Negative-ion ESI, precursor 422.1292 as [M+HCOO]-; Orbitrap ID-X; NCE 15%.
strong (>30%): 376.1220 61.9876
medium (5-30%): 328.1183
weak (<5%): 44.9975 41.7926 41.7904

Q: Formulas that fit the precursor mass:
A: C20H19N5OS (-0.1 ppm), C12H23N7O3S2 (+1.6 ppm), C15H14F3N9 (-3.8 ppm); 50 CHNOPSFCl formulas within 5 ppm
Q: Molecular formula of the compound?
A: C20H19N5OS
Q: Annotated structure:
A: c1cccc(Cn2nc(SC)c(-c3nc(-c4cccc(C)c4)no3)c2N)c1
